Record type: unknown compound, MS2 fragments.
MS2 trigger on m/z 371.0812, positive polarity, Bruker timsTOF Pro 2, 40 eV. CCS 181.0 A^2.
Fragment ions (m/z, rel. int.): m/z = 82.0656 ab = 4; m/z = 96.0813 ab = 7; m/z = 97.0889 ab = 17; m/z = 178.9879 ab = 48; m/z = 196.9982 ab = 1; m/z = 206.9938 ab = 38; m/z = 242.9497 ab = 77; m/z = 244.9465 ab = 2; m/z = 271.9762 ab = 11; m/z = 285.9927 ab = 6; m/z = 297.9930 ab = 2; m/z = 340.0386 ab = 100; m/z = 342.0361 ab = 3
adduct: [M+H]+
formula: C14H18ClF3N2O2S
groups: secondary amine; sulfonamide; benzene ring; piperidine; trifluoromethyl; aryl chloride
smiles: O=S(=O)(c1ccc(Cl)c(C(F)(F)F)c1)N1CCC(CNC)CC1
